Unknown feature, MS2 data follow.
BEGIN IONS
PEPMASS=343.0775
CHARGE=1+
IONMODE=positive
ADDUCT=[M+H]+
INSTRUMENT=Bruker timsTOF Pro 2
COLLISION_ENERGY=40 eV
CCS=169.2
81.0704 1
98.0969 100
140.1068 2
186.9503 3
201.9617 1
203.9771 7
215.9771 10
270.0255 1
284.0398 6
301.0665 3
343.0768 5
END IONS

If [M+H]+ is correct, the neutral compound is 343.0775 - 1.0073 = 342.0702 Da.
The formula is C13H19BrN4O2 (+3.2 ppm, RDBE 6).
Fragment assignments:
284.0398 C11H15BrN3O+, loss of C2H5NO
215.9771 C6H7BrN3O+, loss of C7H13NO
203.9771 C5H7BrN3O+, loss of C8H13NO
186.9503 C5H4BrN2O+, loss of C8H16N2O
98.0969 C6H12N+, loss of C7H8BrN3O2
Fragmentation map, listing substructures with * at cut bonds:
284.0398 *CCC(CC*)CNc1ncc(Br)c(OC)n1
215.9771 *CNc1ncc(Br)c(OC)n1
203.9771 *Nc1ncc(Br)c(OC)n1
186.9503 *c1ncc(Br)c(OC)n1
Best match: COc1nc(NCC2CCN(C(C)=O)CC2)ncc1Br [C13H19BrN4O2]
